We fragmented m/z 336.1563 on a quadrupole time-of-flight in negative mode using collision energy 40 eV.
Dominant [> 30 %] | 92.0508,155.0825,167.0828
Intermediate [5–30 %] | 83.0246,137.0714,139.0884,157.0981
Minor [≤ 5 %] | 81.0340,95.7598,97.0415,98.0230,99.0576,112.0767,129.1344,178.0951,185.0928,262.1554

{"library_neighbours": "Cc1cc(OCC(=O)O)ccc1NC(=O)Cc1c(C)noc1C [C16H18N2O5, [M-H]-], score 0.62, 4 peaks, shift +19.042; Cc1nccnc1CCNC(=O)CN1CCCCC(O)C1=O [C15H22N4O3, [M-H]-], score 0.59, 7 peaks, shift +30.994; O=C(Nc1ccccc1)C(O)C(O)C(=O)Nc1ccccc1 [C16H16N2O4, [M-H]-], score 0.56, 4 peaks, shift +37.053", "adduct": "[M+HCOO]-", "formula": "C15H21N3O3", "smiles": "C(CNC(=O)CN1CCCCC(O)C1=O)c1ccncc1"}
